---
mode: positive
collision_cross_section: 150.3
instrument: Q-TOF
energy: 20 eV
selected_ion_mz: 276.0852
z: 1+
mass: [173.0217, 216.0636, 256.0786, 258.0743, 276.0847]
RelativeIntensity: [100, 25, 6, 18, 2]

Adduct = [M+H]+
Formula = C12H12F3NO3
Fragments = 258.0743 C12H11F3NO2+, 216.0636 C10H9F3NO+, 173.0217 C8H4F3O+
Neutral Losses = H2O (water) to 258.0743, C2H4O2 (acetic acid) to 216.0636
Smiles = C(F)(F)(F)c1ccccc1C(=O)N(C)CCC(=O)O
